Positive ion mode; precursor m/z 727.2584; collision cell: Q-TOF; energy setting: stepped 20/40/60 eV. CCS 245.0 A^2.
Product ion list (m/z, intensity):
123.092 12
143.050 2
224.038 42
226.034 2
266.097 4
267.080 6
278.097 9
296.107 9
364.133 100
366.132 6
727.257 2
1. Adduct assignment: [2M+H]+
2. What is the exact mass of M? 363.1253
3. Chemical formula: C17H21N3O4S
4. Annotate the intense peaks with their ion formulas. 224.038 C10H10NO3S+, 123.092 C7H11N2+
5. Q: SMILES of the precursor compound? NS(=O)(=O)c1cc(C(=O)N2CCN(C(=O)C3CC3)C2)cc2c1CCC2
